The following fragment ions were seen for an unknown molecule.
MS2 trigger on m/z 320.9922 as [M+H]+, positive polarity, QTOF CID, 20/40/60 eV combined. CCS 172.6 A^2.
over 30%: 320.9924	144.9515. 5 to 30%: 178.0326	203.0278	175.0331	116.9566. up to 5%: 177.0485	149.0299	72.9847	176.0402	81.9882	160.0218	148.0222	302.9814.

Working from [M+H]+: M = 320.9922 - 1.0073 = 319.9849 Da.
formula_candidates=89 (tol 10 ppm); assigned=C14H9ClN2OS2; error=+1.4 ppm; rdbe=11
Breaking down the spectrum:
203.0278 C10H7N2OS+, loss of C4H3ClS
177.0485 C9H9N2S+, loss of C5HClOS
176.0402 C9H8N2S+, loss of C5H2ClOS
175.0331 C9H7N2S+, loss of C5H3ClOS
144.9515 C5H2ClOS+, loss of C9H8N2S
116.9566 C4H2ClS+, loss of C10H8N2OS
Fragment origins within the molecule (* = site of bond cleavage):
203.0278 *C(=O)Nc1ccc(-c2nccs2)cc1
177.0485 *Nc1ccc(-c2nccs2)cc1
176.0402 *Nc1ccc(-c2nccs2)cc1
175.0331 *Nc1ccc(-c2nccs2)cc1
Taken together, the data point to 3-chloro-N-[4-(1,3-thiazol-2-yl)phenyl]thiophene-2-carboxamide (C14H9ClN2OS2; O=C(Nc1ccc(-c2nccs2)cc1)c1sccc1Cl).
